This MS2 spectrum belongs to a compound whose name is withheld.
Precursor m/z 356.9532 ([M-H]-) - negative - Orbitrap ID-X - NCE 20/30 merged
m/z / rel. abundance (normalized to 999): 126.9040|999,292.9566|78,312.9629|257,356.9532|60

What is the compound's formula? C12H8FIN2O2. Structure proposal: O=C(O)c1ccncc1Nc1ccc(I)cc1F.
